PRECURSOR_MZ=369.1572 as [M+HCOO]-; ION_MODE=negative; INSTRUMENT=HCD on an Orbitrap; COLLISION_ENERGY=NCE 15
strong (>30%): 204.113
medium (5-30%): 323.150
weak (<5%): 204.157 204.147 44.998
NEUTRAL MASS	324.1586
FORMULA	C18H20N4O2
SMILES	c1cccc(NC(=O)N2CCN(C(=O)Nc3ccccc3)CC2)c1
NAME	1,4-Piperazinedicarboxanilide
